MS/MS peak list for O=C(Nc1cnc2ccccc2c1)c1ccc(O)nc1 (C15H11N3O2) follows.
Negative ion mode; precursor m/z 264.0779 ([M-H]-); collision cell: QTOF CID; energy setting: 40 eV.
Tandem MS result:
94.0303;100 [C5H4NO-]  169.0396;8 [C10H5N2O-]  193.0748;11  195.0564;10  218.0726;60 [C14H8N3-]
221.0715;75  246.0649;7 [C15H8N3O-]
Ion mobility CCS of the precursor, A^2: 160.8
